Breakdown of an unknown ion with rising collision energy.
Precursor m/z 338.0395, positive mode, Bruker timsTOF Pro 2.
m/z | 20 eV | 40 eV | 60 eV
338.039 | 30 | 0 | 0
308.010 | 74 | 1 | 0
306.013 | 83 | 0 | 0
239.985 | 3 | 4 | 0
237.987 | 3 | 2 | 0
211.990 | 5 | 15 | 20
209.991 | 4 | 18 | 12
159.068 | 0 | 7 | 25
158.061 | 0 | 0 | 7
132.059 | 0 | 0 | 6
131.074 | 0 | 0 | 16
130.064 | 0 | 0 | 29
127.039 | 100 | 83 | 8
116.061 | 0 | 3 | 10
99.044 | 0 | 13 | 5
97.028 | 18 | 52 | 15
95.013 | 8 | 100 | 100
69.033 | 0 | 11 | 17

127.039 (C6H7O3+) dominates at low energy and 95.013 (C5H3O2+) at high energy.
- The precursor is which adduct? [M+H]+
- Composition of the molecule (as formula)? C15H16BrNO3
- SMILES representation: COC(=O)C1(C(=O)N2CCc3cccc(Br)c3C2)CC1
- Compound: methyl 1-(8-bromo-1,2,3,4-tetrahydroisoquinoline-2-carbonyl)cyclopropane-1-carboxylate
